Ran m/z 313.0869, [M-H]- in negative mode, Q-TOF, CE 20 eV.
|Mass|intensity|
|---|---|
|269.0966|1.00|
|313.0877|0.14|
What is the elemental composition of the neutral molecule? C13H18N2O5S
Rings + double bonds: 6
Substructures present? carboxylic acid, sulfonamide, pyridine
Best-matching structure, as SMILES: CC1(C)OCCC1CNS(=O)(=O)c1ccc(C(=O)O)nc1
Substance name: 5-{[(2,2-dimethyloxolan-3-yl)methyl]sulfamoyl}pyridine-2-carboxylic acid
